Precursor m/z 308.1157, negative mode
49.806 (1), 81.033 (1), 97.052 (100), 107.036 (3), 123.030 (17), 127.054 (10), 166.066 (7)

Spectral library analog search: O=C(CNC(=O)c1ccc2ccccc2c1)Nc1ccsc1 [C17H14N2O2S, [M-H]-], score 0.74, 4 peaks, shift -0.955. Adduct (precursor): [M-H]-. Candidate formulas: C16H15N5O2 (+1.3 ppm), C14H20N3O3P (-4.0 ppm), C15H20ClN3O2 (-4.6 ppm); 32 CHNOPSFCl formulas within 10 ppm. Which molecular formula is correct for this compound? C16H15N5O2. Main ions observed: 166.066 C12H8N-; 127.054 C10H7-; 123.030 C4H3N4O-; 97.052 C3H5N4-. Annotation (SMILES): Cc1nc(NC(=O)CNC(=O)c2ccc3ccccc3c2)n[nH]1. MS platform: Bruker timsTOF Pro 2. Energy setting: 60 eV. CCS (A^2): 178.4.
